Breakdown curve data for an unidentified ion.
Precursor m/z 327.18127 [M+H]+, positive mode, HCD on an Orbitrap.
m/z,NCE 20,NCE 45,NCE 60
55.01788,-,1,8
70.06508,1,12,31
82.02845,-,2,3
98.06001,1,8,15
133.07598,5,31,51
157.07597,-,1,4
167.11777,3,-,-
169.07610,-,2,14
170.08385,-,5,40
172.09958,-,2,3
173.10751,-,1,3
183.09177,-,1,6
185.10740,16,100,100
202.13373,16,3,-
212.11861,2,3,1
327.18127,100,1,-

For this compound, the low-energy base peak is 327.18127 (C18H23N4O2+) and the high-energy base peak is 185.10740 (C12H13N2+).
{"fragments": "202.13373 C12H16N3+; 185.10740 C12H13N2+; 170.08385 C11H10N2+; 169.07610 C11H9N2+; 133.07598 C8H9N2+; 98.06001 C5H8NO+; 70.06508 C4H8N+", "formula": "C18H22N4O2", "smiles": "Cn1c(C2CCCN2C(=O)C2CCCC(=O)N2)nc2ccccc21"}
